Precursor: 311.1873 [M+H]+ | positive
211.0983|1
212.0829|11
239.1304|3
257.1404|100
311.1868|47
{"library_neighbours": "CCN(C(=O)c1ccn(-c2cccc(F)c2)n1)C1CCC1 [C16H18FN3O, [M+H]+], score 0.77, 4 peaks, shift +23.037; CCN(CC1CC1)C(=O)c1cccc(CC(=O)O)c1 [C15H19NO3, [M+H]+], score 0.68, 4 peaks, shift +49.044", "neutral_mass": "310.1794", "candidate_formulas": "C10H24ClFN8 (+1.2 ppm), C15H23FN4O2 (-1.5 ppm), C18H22N4O (+2.1 ppm), C14H30O5S (-4.4 ppm); 24 CHNOPSFCl formulas within 10 ppm", "formula": "C18H22N4O", "smiles": "CCN(CC1CC1)C(=O)c1nc(C2CC2)n(-c2ccccc2)n1", "name": "5-cyclopropyl-N-(cyclopropylmethyl)-N-ethyl-1-phenyl-1H-1,2,4-triazole-3-carboxamide", "instrument": "Bruker timsTOF Pro 2", "collision_energy": "20 eV", "ccs": "178.3"}
